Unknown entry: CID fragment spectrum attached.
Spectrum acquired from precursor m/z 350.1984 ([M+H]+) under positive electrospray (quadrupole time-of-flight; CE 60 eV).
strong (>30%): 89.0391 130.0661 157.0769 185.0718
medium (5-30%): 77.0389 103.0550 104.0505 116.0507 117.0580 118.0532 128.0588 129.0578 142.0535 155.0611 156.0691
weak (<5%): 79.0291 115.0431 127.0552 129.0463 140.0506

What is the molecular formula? C20H23N5O. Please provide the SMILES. Cc1cc(C(=O)N2CCC(Cc3ncc[nH]3)CC2)ccc1-n1cccn1. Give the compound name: 4-[(1H-imidazol-2-yl)methyl]-1-[3-methyl-4-(1H-pyrazol-1-yl)benzoyl]piperidine.
